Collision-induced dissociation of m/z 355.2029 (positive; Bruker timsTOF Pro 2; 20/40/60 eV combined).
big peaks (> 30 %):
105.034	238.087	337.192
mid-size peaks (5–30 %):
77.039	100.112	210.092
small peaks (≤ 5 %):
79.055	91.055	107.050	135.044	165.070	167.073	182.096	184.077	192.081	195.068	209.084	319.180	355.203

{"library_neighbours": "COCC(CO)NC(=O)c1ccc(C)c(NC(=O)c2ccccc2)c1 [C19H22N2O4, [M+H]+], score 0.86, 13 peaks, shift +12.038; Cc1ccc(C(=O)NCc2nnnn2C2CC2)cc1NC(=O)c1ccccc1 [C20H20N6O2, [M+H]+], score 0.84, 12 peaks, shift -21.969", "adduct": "[M+H]+", "formula": "C21H26N2O3", "fragments": "337.192 C21H25N2O2+; 238.087 C15H12NO2+; 105.034 C7H5O+", "smiles": "c1(C)ccc(C(=O)N(CC)CC(C)(C)O)cc1NC(=O)c1ccccc1"}
